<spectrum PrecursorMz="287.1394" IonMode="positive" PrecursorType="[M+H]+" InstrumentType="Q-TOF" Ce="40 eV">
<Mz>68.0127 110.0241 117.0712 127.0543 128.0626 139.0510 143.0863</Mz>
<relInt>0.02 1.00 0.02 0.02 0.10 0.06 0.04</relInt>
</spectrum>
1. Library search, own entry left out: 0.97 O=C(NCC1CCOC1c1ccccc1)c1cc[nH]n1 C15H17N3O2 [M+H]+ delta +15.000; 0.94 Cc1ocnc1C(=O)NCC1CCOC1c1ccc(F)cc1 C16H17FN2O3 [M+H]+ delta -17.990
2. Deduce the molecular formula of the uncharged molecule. C16H18N2O3
3. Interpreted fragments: 143.0863 C11H11+; 139.0510 C6H7N2O2+; 128.0626 C10H8+; 110.0241 C5H4NO2+
4. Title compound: 5-methyl-N-{[(2S,3R)-2-phenyloxolan-3-yl]methyl}-1,3-oxazole-4-carboxamide
5. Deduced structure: Cc1ocnc1C(=O)NCC1CCOC1c1ccccc1
